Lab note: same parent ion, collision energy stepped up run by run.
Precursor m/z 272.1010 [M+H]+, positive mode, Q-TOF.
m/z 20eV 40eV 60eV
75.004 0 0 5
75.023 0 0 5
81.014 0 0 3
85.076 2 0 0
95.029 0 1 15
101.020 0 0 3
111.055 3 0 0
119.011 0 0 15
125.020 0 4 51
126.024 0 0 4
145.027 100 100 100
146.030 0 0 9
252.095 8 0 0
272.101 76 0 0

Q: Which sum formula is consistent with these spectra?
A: C12H12F3N3O
Q: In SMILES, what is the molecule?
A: CC(C)c1nnc(NCc2cc(F)c(F)cc2F)o1
